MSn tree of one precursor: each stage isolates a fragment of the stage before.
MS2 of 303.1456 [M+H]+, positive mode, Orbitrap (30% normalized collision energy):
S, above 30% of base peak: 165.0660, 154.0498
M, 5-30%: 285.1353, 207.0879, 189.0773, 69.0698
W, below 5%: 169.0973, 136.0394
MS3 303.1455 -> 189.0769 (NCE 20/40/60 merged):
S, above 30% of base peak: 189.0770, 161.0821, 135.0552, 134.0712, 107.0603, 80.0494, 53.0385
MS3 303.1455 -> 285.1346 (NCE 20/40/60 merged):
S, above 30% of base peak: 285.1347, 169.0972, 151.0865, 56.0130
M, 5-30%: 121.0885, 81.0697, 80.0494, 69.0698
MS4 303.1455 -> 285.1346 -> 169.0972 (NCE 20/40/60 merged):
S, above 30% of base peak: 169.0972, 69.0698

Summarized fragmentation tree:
C15H19N4O3+ -(C6H10O2)-> C9H9N4O+
C15H19N4O3+ -(H2O)-> C15H17N4O2+
Formula	C15H18N4O3
Smiles	O=C(NCc1noc(C2CCCC2)n1)c1coc(C2CC2)n1
